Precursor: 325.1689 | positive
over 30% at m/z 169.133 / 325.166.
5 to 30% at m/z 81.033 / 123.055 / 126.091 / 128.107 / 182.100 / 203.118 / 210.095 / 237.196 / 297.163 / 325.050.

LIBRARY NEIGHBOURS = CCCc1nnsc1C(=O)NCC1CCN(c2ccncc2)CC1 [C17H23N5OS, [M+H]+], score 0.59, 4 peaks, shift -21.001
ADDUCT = [M+H]+
NEUTRAL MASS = 324.1620
FORMULA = C15H24N4O2S
FRAGMENTS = 169.133 C9H17N2O+; 128.107 C7H14NO+; 126.091 C7H12NO+; 123.055 C6H7N2O+; 81.033 C5H5O+
SMILES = CCCc1nnsc1C(=O)N1CCCN(C2CCOC2)CC1
INSTRUMENT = Orbitrap ID-X
COLLISION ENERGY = 20% (normalized)
